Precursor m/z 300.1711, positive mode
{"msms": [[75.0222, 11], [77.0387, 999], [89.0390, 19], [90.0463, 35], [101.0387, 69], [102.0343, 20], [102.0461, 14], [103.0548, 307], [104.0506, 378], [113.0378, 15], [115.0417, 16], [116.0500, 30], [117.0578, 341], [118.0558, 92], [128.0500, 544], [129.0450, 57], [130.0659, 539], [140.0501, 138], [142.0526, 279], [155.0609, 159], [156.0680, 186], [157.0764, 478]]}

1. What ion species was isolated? [M+H]+
2. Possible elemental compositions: C8H23FN7O2P (+1.1 ppm), C17H21N3O2 (+1.5 ppm), C10H26FN5S2 (+8.2 ppm), C11H26ClN3O4 (+8.8 ppm), C10H26N3O5P (+9.4 ppm); 23 CHNOPSFCl formulas within 10 ppm
3. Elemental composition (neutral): C17H21N3O2
4. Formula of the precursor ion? C17H22N3O2+
5. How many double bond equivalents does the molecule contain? 9
6. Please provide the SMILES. CC1C(C(=O)O)CCCN1Cc1cnn(-c2ccccc2)c1
7. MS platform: Bruker timsTOF Pro 2
8. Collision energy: 60 eV
9. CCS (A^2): 174.9
